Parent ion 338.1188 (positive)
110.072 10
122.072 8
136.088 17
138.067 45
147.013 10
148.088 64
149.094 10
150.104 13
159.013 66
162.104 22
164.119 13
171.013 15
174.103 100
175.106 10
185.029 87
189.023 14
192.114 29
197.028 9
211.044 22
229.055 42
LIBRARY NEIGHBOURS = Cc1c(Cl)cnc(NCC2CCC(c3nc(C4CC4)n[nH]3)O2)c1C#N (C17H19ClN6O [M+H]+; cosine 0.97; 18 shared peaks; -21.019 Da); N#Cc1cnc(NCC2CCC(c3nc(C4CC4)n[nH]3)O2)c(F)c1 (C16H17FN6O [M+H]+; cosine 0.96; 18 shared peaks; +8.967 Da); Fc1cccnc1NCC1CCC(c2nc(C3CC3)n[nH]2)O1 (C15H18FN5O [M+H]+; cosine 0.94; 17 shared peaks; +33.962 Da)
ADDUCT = [M+H]+
NEUTRAL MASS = 337.1106
FORMULA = C15H17ClFN5O
FRAGMENTS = 229.055 C10H11ClFN2O+; 192.114 C10H14N3O+; 185.029 C8H7ClFN2+; 159.013 C6H5ClFN2+; 138.067 C6H8N3O+
SMILES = Fc1cc(Cl)cnc1NCC1CCC(c2nc(C3CC3)n[nH]2)O1
NAME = 5-chloro-N-{[(2R,5S)-5-(3-cyclopropyl-1H-1,2,4-triazol-5-yl)oxolan-2-yl]methyl}-3-fluoropyridin-2-amine
INSTRUMENT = Bruker timsTOF Pro 2
COLLISION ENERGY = 40 eV
CCS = 173.5
